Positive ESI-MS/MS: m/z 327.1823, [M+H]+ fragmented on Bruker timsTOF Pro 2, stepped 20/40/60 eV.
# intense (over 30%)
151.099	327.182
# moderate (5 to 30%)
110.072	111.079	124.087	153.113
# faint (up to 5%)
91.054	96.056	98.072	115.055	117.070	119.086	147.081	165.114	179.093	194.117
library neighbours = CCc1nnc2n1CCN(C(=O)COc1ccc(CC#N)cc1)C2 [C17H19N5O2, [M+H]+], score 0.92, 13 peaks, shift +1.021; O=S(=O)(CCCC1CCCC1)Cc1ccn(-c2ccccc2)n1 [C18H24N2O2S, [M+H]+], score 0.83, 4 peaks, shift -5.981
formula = C18H22N4O2
fragments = 153.113 C7H13N4+, 151.099 C7H11N4+, 147.081 C10H11O+, 124.087 C6H10N3+, 110.072 C5H8N3+
diagnostic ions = 91.054 = benzyl/tropylium
smiles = c1cc2c(cc1OCC(=O)N1CCn3c(CC)nnc3C1)CCC2
